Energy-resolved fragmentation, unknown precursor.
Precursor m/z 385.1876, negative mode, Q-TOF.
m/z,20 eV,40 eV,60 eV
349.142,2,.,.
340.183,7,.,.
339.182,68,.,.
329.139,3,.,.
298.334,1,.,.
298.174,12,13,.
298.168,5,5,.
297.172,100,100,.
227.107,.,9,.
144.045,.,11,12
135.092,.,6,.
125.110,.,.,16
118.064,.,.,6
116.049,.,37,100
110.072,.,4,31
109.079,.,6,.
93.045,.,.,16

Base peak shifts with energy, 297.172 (C17H21N4O-) first, then 116.049 (C8H6N-) at the top of the ramp.
Question: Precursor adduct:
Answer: [M+CH3COO]-
Question: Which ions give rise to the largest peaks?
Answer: 297.172 C17H21N4O-, 125.110 C7H13N2-, 116.049 C8H6N-, 93.045 C5H5N2-
Question: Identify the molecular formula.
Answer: C18H22N4O2
Question: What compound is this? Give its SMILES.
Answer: Cn1cc(NC(=O)N2CCOC3(CCC3)C2)c(-c2ccccc2)n1
